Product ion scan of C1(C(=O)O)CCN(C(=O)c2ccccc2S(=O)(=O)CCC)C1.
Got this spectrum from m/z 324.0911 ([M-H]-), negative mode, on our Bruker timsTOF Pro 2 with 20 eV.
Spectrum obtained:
<pre>
63.963 : 0.051
114.057 : 0.279
141.001 : 0.053
183.049 : 0.782
209.028 : 0.284
238.053 : 0.027
280.102 : 0.252
324.092 : 1.000
</pre>
CCS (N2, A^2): 177.2
